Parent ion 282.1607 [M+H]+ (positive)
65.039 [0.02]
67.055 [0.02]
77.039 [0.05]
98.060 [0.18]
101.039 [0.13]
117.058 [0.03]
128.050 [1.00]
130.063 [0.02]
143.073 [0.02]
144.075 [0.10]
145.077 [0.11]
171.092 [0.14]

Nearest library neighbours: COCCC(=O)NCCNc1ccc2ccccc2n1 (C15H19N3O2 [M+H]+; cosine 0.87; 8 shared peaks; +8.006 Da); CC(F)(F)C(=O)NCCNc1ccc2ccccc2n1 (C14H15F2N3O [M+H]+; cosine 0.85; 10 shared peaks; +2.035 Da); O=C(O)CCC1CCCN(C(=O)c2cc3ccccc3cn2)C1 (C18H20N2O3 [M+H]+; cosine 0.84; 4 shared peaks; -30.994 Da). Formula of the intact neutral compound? C17H19N3O. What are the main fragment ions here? 171.092 C11H11N2+; 145.077 C9H9N2+; 128.050 C9H6N+; 98.060 C5H8NO+; 77.039 C6H5+. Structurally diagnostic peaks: 77.039 = phenyl. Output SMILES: C#CCCCC(=O)NCCNc1ccc2ccccc2n1. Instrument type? Bruker timsTOF Pro 2. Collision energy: 60 eV. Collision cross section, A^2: 168.3.
